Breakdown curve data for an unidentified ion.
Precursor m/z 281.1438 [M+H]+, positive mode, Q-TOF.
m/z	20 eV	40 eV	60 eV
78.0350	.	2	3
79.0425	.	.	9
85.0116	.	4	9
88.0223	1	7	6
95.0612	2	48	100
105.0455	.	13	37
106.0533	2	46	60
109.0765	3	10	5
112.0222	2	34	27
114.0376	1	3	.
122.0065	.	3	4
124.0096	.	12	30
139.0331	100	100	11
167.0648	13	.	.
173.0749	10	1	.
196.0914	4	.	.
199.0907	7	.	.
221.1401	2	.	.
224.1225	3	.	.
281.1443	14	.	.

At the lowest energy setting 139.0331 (C6H7N2S+) is the base peak; at the highest, 95.0612 (C5H7N2+) is.
Key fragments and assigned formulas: 167.0648 C8H11N2S+, 139.0331 C6H7N2S+, 124.0096 C5H4N2S+, 112.0222 C5H6NS+, 106.0533 C6H6N2+, 105.0455 C6H5N2+, 95.0612 C5H7N2+
Predicted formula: C13H20N4OS
Structure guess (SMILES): Cn1cc(C2CSCCN2CC(=O)NC2CC2)cn1
Compound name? N-cyclopropyl-2-[3-(1-methyl-1H-pyrazol-4-yl)thiomorpholin-4-yl]acetamide
